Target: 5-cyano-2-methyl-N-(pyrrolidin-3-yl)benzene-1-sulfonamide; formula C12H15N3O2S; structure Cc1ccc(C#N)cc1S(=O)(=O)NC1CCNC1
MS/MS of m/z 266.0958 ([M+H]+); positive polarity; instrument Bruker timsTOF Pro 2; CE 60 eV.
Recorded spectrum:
intense, over 30%: [89.0389 [C7H5+]; 116.0497 [C8H6N+]]
moderate, 5 to 30%: [68.0495 [C4H6N+]; 85.0759 [C4H9N2+]; 90.0344; 102.0354 [C7H4N+]]
faint, up to 5%: [70.0657 [C4H8N+]; 71.0599 [C3H7N2+]; 109.0115 [C6H5S+]; 123.0539; 134.0069 [C7H4NS+]; 162.0019 [C8H4NOS+]]
CCS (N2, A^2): 165.6
